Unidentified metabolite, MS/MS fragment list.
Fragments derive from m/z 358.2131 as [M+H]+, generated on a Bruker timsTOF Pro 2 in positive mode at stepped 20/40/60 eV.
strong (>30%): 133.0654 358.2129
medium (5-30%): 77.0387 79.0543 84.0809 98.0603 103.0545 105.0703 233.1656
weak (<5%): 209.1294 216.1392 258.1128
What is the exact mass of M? 357.2052
Which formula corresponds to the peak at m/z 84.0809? C5H10N+
State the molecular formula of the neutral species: C20H27N3O3
Index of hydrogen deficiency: 9
Detected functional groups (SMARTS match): amide; lactam; benzene ring; piperidine
In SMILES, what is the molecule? c1(CC)ccc(C(=O)NC2CCCN(C(=O)C3CCCC(=O)N3)C2)cc1
Molecule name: 4-ethyl-N-[(3S)-1-[(2R)-6-oxopiperidine-2-carbonyl]piperidin-3-yl]benzamide
